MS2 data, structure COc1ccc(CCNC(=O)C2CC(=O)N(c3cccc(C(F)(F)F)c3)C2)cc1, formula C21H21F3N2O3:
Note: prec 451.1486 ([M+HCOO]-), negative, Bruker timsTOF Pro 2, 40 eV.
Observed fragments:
# abundant [over 30%]
232.098, 98.025
# less abundant [5 to 30%]
214.088
# low abundance [up to 5%]
204.104, 199.064, 70.029
